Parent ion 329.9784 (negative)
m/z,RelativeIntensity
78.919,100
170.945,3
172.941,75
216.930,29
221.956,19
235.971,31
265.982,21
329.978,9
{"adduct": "[M-H]-", "neutral_mass": "330.9855", "formula": "C12H11BrFNO4", "fragments": "235.971 C10H7BrNO-, 172.941 C6H3BrF-, 78.919 Br-", "rdbe": "7", "smiles": "c1(F)ccc(Br)cc1C(=O)N1CCOCC1C(=O)O", "name": "4-(5-bromo-2-fluorobenzoyl)morpholine-3-carboxylic acid", "instrument": "Bruker timsTOF Pro 2", "collision_energy": "stepped 20/40/60 eV", "ccs": "163.4"}
